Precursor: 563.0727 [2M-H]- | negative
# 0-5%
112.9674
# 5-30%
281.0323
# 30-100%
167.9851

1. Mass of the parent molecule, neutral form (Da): 282.0398
2. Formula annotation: C8H9F3N4O2S
3. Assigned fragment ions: 167.9851 C3HF3N3S-
4. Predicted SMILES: O=C(Nc1nnc(C(F)(F)F)s1)NC1CC(O)C1
5. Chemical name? 3-[(1s,3s)-3-hydroxycyclobutyl]-1-[5-(trifluoromethyl)-1,3,4-thiadiazol-2-yl]urea
6. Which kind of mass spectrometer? Bruker timsTOF Pro 2
7. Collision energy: 60 eV
8. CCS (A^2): 216.1
